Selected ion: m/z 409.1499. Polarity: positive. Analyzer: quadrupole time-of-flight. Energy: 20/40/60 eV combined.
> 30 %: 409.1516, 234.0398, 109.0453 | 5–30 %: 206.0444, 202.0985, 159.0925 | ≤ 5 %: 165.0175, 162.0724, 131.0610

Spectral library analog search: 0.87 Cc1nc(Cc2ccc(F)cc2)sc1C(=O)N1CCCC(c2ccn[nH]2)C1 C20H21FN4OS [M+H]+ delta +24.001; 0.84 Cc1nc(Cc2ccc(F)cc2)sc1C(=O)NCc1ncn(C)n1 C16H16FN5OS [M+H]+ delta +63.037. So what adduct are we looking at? [M+H]+. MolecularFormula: C22H21FN4OS. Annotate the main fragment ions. 234.0398 C12H9FNOS+, 206.0444 C11H9FNS+, 109.0453 C7H6F+. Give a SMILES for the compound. c1cc(Cc2nc(C)c(C(=O)NCCCc3nc4ccccc4[nH]3)s2)ccc1F.
